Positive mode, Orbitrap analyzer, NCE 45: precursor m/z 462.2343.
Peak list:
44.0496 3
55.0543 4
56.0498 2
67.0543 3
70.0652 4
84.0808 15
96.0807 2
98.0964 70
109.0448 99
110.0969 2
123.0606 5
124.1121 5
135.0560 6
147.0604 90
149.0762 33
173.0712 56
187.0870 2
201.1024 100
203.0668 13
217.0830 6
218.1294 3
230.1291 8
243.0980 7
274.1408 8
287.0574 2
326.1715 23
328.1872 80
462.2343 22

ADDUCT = [M+H]+
FORMULA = C28H29F2N3O
GROUPS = tertiary amine, benzene ring, piperidine, imidazole, aryl fluoride
SMILES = C1CN(CCCC(c2ccc(F)cc2)c2ccc(F)cc2)CCC1n1c(=O)[nH]c2ccccc21
NAME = pimozide
